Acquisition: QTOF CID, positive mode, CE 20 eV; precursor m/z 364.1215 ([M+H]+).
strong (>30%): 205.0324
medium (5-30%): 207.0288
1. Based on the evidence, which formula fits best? C18H21NO5S
2. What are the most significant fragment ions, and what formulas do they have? 205.0324 C11H9O2S+
3. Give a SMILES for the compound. COc1ccc2sc(C(=O)N(CC(=O)O)C3CCOCC3)c(C)c2c1
